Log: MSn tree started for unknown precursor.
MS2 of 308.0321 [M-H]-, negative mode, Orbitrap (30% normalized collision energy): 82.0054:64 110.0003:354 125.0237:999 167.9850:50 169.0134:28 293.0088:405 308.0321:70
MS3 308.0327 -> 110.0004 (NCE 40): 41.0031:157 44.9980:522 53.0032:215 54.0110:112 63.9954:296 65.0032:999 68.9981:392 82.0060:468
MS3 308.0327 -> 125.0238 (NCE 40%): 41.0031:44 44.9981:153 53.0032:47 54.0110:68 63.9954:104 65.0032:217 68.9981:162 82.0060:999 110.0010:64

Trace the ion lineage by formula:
C14H11ClNO5- -(C9H9ClNO2)-> C5H2O3-
C14H11ClNO5- -(C8H6ClNO2)-> C6H5O3-
{"formula": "C14H12ClNO5", "smiles": "COc1ccc(NC(=O)c2cc(=O)c(OC)co2)cc1Cl", "name": "N-(3-chloro-4-methoxyphenyl)-5-methoxy-4-oxo-4H-pyran-2-carboxamide"}
